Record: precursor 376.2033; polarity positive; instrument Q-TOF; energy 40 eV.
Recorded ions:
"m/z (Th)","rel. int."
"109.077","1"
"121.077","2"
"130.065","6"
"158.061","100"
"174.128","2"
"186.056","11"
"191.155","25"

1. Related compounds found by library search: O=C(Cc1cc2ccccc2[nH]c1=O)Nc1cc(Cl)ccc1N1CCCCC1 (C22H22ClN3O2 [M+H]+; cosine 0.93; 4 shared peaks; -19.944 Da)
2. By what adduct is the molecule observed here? [M+H]+
3. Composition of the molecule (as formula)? C23H25N3O2
4. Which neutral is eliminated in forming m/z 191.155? C11H7NO2
5. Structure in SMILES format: O=C(Cc1cc2ccccc2[nH]c1=O)Nc1cccc(N2CCCCCC2)c1
